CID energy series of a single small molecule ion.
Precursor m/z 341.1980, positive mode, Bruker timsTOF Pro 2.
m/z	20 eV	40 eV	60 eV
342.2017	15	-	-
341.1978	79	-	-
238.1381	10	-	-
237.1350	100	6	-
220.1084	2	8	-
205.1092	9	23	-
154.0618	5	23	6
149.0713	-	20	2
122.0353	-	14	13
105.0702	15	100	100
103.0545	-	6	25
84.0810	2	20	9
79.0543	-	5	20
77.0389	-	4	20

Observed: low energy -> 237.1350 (C11H17N4O2+) base peak; high energy -> 105.0702 (C8H9+) base peak.
Adduct: [M+H]+
Fragments: 237.1350 C11H17N4O2+, 205.1092 C10H13N4O+, 154.0618 C6H8N3O2+, 122.0353 C5H4N3O+, 105.0702 C8H9+, 103.0545 C8H7+, 84.0810 C5H10N+, 79.0543 C6H7+
Formula: C19H24N4O2
Smiles: COC(=O)c1ccc(NC2CCN(C(C)c3ccccc3)CC2)nn1
Name: methyl 6-{[1-(1-phenylethyl)piperidin-4-yl]amino}pyridazine-3-carboxylate
